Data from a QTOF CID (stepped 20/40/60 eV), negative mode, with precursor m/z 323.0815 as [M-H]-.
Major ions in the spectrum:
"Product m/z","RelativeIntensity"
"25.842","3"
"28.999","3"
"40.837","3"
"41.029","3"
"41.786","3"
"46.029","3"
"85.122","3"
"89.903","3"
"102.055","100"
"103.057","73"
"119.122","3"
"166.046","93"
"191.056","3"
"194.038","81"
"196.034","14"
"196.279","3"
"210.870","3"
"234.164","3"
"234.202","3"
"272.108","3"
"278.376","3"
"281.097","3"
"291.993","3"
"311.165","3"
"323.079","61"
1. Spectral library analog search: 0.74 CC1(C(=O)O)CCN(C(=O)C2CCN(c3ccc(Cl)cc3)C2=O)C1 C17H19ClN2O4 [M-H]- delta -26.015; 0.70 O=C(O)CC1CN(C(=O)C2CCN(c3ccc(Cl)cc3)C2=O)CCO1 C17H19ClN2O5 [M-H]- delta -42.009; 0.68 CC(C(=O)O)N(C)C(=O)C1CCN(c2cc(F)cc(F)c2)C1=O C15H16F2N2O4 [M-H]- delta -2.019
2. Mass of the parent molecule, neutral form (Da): 324.0877
3. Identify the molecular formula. C15H17ClN2O4
4. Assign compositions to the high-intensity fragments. 166.046 C9H9ClN-, 103.057 C8H7-, 41.029 C2H3N-
5. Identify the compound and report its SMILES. CN(CCC(=O)O)C(=O)C1CCN(c2cccc(Cl)c2)C1=O
6. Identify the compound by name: 3-{1-[1-(3-chlorophenyl)-2-oxopyrrolidin-3-yl]-N-methylformamido}propanoic acid
